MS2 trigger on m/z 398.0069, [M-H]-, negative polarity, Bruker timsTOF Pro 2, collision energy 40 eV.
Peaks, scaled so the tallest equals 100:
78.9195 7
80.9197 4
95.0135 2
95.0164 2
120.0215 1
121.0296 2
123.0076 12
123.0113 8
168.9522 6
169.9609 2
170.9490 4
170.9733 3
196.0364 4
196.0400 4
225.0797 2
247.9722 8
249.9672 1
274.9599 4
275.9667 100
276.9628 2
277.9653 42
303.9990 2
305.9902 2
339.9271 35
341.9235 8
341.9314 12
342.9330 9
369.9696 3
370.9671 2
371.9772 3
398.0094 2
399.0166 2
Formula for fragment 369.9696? C14H13BrNO4S-. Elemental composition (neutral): C16H18BrNO4S. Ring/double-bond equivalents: 8. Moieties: aniline nitrogen; sulfonamide; benzene ring; aryl bromide. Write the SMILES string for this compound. CCOc1ccc(OCC)c(S(=O)(=O)Nc2ccc(Br)cc2)c1.
